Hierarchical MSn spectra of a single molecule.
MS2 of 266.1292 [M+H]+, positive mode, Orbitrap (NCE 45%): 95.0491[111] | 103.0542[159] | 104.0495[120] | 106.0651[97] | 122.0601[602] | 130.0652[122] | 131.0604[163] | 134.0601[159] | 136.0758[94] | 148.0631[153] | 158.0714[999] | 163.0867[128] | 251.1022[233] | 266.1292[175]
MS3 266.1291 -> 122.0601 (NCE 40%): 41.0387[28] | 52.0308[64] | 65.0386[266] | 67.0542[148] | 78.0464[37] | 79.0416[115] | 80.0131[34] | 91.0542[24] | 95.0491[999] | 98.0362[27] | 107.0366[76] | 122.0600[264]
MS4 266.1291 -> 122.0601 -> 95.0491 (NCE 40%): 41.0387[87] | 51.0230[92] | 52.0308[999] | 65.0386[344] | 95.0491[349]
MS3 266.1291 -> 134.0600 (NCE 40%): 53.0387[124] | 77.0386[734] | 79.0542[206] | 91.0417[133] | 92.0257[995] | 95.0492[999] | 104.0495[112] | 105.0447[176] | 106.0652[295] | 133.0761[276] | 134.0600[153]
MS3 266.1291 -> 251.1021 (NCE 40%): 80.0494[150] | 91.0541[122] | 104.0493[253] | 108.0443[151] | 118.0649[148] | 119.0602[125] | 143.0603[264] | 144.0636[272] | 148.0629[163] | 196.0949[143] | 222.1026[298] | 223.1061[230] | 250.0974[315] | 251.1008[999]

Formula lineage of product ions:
C16H16N3O+ -(C9H8N2)-> C7H8NO+ -(CHN)-> C6H7O+
{"formula": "C16H15N3O", "smiles": "COc1ccc(Nc2ccn(-c3ccccc3)n2)cc1"}
